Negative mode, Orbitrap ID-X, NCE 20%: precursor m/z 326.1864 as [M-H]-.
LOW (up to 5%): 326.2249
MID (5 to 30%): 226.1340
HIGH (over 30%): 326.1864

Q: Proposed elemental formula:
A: C19H25N3O2
Q: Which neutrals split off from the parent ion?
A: C5H8O2 (a Boc group, as isobutene + CO2) to 226.1340
Q: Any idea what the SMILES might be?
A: CC(C)(C)OC(=O)N1CCCC(c2ncc(-c3ccccc3)[nH]2)C1
